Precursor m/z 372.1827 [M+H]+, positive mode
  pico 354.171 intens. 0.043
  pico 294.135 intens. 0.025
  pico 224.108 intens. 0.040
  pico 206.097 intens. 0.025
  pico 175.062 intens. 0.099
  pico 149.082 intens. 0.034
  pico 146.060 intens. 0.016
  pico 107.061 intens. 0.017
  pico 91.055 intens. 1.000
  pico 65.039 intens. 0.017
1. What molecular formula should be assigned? C22H21N5O
2. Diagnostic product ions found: 91.055 = benzyl/tropylium
3. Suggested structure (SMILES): Cc1cccc(N(Cc2ccccc2)C(=O)c2nc3nc(C)cc(C)n3n2)c1
4. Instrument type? Bruker timsTOF Pro 2
5. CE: 40 eV
6. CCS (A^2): 190.5
